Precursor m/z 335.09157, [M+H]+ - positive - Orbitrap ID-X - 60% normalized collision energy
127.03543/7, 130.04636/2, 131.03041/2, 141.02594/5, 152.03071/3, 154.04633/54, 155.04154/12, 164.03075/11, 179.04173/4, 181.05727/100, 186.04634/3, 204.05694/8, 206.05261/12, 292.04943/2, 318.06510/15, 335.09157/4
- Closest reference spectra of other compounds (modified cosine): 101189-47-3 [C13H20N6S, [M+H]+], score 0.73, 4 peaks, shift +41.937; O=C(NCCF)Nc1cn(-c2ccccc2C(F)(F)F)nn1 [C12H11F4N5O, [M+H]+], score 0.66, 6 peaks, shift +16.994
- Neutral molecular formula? C16H10F4N4
- Major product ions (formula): 318.06510 C16H8F4N3+; 206.05261 C10H6F2N3+; 186.04634 C10H5FN3+
- SMILES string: c1(F)cc(F)cc(Nc2ccnc(Nc3cc(F)cc(F)c3)n2)c1
